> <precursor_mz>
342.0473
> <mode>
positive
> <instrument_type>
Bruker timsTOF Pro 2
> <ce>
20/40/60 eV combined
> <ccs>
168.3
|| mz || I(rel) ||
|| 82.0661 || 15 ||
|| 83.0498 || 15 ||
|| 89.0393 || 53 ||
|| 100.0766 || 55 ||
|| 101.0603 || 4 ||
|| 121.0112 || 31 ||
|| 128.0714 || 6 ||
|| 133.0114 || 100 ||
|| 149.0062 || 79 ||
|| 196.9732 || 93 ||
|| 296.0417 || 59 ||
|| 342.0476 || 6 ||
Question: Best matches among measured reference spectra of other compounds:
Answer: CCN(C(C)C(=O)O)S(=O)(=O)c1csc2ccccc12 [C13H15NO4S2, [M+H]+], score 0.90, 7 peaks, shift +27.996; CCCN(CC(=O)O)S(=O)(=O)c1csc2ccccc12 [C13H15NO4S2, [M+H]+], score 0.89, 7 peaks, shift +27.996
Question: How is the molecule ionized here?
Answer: [M+H]+
Question: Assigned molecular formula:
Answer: C14H15NO5S2
Question: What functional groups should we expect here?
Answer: carboxylic acid; sulfonamide; benzene ring; thiophene
Question: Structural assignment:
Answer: N(C(C(=O)O)C1CCOC1)S(=O)(=O)c1csc2ccccc12
Question: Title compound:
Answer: 2-(1-benzothiophene-3-sulfonamido)-2-(oxolan-3-yl)acetic acid
